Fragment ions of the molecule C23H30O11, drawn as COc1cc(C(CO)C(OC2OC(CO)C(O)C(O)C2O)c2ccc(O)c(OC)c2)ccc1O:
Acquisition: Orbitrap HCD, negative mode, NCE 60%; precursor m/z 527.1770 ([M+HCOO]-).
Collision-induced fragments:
271.097 0.06;
270.089 0.08;
256.073 0.52;
255.065 0.30;
241.050 0.99;
240.043 0.04;
213.056 0.06;
119.035 0.05;
113.024 0.11;
101.024 0.11;
95.014 0.03;
89.024 0.23;
85.029 0.07;
71.014 0.42;
59.014 1.00
